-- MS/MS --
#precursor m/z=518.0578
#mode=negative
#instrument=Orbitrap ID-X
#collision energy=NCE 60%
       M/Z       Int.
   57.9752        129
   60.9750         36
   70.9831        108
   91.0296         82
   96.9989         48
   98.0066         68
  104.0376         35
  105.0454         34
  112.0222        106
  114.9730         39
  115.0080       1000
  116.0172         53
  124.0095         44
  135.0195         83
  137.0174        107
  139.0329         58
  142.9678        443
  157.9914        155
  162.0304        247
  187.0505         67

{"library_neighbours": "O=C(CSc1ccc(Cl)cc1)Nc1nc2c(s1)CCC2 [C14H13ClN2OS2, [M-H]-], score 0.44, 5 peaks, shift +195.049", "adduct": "[M-H]-", "formula": "C16H21N7O7S3", "precursor_ion": "C16H20N7O7S3-", "fragments": "157.9914 C5H4NO3S-; 137.0174 C6H5N2S-; 115.0080 C2H3N4S-; 70.9831 C2HNS-; 57.9752 CNS-", "class": "Lactams / Beta lactams", "smiles": "COC1(NC(=O)CSCC(N)C(=O)O)C(=O)N2C(C(=O)O)=C(CSc3nnnn3C)CSC21", "name": "Cefminox"}
